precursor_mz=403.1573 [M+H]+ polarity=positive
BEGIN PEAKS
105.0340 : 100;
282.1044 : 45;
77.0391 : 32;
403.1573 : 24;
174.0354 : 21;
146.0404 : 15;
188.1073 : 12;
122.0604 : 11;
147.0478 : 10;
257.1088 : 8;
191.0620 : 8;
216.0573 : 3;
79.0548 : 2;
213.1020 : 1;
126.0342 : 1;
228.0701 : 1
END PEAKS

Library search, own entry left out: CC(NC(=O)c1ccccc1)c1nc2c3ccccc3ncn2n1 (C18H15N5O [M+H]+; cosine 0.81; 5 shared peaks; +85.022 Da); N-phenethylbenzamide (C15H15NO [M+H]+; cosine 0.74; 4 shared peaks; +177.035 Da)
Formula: C23H19FN4O2
Candidate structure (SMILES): O=C(NC1(c2noc(-c3cnc4c(F)cccc4c3)n2)CCCC1)c1ccccc1
What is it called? N-{1-[5-(8-fluoroquinolin-3-yl)-1,2,4-oxadiazol-3-yl]cyclopentyl}benzamide
Instrument: Bruker timsTOF Pro 2
Collision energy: stepped 20/40/60 eV
CCS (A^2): 201.6
